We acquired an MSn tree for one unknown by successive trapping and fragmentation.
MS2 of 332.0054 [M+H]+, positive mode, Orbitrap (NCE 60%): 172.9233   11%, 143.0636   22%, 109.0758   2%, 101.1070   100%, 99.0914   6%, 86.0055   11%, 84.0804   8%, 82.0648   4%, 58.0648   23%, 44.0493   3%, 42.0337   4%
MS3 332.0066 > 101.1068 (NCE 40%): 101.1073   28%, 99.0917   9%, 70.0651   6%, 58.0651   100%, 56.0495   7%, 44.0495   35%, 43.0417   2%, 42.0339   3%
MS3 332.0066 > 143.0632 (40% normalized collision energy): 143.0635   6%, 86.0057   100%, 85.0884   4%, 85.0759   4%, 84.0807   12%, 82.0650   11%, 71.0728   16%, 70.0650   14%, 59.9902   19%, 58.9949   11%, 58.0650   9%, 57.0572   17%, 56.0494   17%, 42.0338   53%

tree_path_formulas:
C11H15BrN3O2S+ -(C6H2BrNO2S)-> C5H13N2+
C11H15BrN3O2S+ -(C5H4BrNO2)-> C6H11N2S+
- Which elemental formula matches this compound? C11H14BrN3O2S
- What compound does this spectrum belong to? 5-bromo-N-[(4-methyl-1-piperazinyl)carbothioyl]-2-furamide
- Annotation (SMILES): CN1CCN(C(=S)NC(=O)c2ccc(Br)o2)CC1
